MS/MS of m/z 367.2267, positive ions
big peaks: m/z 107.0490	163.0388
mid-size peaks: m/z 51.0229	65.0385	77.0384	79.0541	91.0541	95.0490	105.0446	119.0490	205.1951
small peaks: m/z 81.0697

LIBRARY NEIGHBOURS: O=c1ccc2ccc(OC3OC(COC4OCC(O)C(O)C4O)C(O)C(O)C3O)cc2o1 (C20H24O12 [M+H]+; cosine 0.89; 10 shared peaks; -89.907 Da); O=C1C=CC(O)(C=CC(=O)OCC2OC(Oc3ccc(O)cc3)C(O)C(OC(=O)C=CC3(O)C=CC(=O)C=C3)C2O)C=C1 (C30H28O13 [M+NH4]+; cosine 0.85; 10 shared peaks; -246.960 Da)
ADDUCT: [M+H]+
NEUTRAL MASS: 366.2195
CANDIDATE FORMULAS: C24H30O3 (-0.2 ppm), C15H32FN4O3P (-0.5 ppm), C18H31N4O2P (+2.6 ppm), C17H27FN6O2 (+4.0 ppm); 16 CHNOPSFCl formulas within 5 ppm
FORMULA: C24H30O3
RDBE: 10
NP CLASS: Shikimates and Phenylpropanoids / Coumarins / Simple coumarins
GROUPS: benzene ring, prenyl
NAME: Umbelliprenin
SMILES: CC(C)=CCCC(C)=CCCC(C)=CCOc1ccc2ccc(=O)oc2c1
INSTRUMENT: Orbitrap ID-X, MSn scans merged into one pseudo-MS2
COLLISION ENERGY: stepped or merged NCE 15/20/40/60
